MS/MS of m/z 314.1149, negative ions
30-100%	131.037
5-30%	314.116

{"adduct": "[M-H]-", "formula": "C16H17N3O4", "fragments": "131.037 C8H5NO-", "smiles": "n1nc(C2(OC)CCOC2)oc1COc1ccc2[nH]ccc2c1", "instrument": "Bruker timsTOF Pro 2", "collision_energy": "20/40/60 eV combined", "ccs": "167.8"}
